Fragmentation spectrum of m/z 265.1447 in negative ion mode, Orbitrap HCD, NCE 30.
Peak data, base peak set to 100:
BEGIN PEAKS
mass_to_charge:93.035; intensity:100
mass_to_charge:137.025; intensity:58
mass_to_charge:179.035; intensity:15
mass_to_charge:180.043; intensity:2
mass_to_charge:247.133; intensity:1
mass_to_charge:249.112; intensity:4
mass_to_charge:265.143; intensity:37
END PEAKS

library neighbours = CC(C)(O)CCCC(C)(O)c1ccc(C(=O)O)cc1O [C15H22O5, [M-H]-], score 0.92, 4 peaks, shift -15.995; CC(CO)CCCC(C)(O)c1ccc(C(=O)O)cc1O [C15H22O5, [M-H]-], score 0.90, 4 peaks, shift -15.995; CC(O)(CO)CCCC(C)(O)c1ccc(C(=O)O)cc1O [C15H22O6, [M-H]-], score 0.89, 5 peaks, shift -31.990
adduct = [M-H]-
candidate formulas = C15H22O4 (+0.6 ppm), C8H22N6O2S (-1.9 ppm), C12H23FO5 (-3.7 ppm), C10H23ClN4O2 (+3.8 ppm), C16H18N4 (-4.4 ppm); 7 CHNOPSFCl formulas within 5 ppm
formula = C15H22O4
np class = Terpenoids / Sesquiterpenoids
smiles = CC(C)CCCC(C)(O)c1ccc(C(=O)O)cc1O
name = S-Sydonic acid
reported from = Aspergillus sydowii, Penicillium expansum and others
